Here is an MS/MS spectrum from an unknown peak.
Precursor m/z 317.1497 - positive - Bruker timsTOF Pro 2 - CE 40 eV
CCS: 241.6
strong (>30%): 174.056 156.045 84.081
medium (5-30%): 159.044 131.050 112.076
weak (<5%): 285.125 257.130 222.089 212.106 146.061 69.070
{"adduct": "[M+H]+", "neutral_mass": "316.1423", "precursor_ion": "C17H21N2O4+", "formula": "C17H20N2O4", "rdbe": "9", "groups": "amide; lactam; methoxy; benzene ring; furan", "smiles": "COCc1c(C(=O)NC2CCCCNC2=O)oc2ccccc12"}
